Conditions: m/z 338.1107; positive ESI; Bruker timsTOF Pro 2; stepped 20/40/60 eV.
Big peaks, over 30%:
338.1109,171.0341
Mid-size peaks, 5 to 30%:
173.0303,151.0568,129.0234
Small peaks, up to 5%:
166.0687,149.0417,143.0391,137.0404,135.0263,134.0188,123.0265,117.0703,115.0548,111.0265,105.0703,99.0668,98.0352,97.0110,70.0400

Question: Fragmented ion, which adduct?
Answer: [M+H]+
Question: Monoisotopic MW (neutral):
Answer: 337.1031
Question: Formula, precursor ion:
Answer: C14H20N5OS2+
Question: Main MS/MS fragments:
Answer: 173.0303 C10H7NS+, 171.0341 C5H7N4OS+, 166.0687 C9H12NS+, 151.0568 C9H11S+, 149.0417 C9H9S+, 143.0391 C4H7N4S+, 129.0234 C3H5N4S+, 97.0110 C5H5S+
Question: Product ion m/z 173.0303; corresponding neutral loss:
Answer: C4H13N4OS
Question: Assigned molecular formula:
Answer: C14H19N5OS2
Question: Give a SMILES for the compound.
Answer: CCC1c2ccsc2CCN1C(=O)CSc1nnc(N)n1C
